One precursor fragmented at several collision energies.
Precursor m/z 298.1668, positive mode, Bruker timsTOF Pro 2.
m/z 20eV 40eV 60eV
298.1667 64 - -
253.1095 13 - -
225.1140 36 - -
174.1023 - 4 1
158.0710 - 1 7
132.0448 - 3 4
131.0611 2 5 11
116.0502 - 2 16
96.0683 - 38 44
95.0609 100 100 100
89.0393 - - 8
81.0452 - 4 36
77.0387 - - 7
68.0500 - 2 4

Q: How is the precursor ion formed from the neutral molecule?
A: [M+H]+
Q: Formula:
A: C16H19N5O
Q: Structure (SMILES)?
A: Cc1nccn1Cc1nc(-c2ccc(CN(C)C)cc2)no1
